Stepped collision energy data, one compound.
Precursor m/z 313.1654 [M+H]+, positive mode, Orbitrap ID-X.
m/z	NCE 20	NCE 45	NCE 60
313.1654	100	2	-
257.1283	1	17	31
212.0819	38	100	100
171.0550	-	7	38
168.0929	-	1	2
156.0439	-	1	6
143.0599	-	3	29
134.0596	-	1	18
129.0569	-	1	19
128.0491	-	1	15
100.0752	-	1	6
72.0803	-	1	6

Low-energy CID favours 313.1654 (C17H21N4O2+), whereas high-energy CID favours 212.0819 (C12H10N3O+).
fragments	212.0819 C12H10N3O+; 129.0569 C9H7N+; 128.0491 C9H6N+
formula	C17H20N4O2
smiles	CCN(CC)C(=O)Cn1ccc2ccc(-c3nnc(C)o3)cc21
